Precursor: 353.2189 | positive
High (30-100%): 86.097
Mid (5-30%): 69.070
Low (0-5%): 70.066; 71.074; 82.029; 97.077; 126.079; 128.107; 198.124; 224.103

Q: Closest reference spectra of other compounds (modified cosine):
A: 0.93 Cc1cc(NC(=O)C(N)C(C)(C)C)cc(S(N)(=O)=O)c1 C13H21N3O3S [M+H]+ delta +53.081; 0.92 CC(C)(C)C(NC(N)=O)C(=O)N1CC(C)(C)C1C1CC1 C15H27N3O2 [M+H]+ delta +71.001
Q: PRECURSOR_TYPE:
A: [M+H]+
Q: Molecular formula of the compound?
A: C17H28N4O4
Q: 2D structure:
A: CC(=O)NC(C(=O)N1CC(OCc2nnc(C(C)C)o2)C1)C(C)(C)C
Q: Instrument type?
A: Bruker timsTOF Pro 2
Q: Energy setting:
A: 60 eV
Q: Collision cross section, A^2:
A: 185.3
